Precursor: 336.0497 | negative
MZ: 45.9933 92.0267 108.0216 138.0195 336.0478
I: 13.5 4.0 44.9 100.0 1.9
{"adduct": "[M+Cl]-", "formula": "C12H15NO8", "rdbe": "6", "class": "Organooxygen compounds / Carbohydrates and carbohydrate conjugates", "groups": "alcohol; nitro; glycoside; benzene ring", "name": "p-Nitrophenyl-alpha-galactopyranoside", "smiles": "O=[N+]([O-])c1ccc(OC2OC(CO)C(O)C(O)C2O)cc1", "instrument": "Orbitrap ID-X, MSn scans merged into one pseudo-MS2", "collision_energy": "NCE 15/20/40/60 merged"}
